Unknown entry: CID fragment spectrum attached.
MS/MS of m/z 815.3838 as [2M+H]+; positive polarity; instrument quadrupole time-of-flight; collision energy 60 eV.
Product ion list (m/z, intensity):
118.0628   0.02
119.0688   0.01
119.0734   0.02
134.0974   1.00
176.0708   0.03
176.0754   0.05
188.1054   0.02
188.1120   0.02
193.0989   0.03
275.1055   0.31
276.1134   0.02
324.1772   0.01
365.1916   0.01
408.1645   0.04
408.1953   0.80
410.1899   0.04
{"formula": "C20H29N3O4S", "smiles": "O=C1CC(C(=O)NC2CCN(S(=O)(=O)CC)CC2)CN1c1ccccc1CC", "name": "N-[1-(ethanesulfonyl)piperidin-4-yl]-1-(2-ethylphenyl)-5-oxopyrrolidine-3-carboxamide"}
